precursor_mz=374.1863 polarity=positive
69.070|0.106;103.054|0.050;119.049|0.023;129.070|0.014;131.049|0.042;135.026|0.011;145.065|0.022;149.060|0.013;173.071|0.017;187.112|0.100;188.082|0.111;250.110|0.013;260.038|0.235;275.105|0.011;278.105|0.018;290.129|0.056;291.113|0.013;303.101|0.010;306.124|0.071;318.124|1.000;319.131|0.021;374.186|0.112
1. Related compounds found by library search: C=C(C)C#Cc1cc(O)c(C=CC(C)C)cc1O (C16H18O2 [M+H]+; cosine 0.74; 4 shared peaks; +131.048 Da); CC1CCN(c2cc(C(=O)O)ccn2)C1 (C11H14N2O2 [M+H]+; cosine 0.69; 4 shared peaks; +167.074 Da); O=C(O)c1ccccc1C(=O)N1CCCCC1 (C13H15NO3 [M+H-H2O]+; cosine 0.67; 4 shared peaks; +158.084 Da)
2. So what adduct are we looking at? [M+H]+
3. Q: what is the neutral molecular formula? C23H23N3O2
4. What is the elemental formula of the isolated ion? C23H24N3O2+
5. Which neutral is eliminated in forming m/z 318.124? C4H8
6. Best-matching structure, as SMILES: c1cc2c(cc1-c1cc(CC#N)n(-c3ccc(OC)cc3)n1)CCC(C)(C)O2
7. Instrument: Orbitrap ID-X
8. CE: NCE 45%
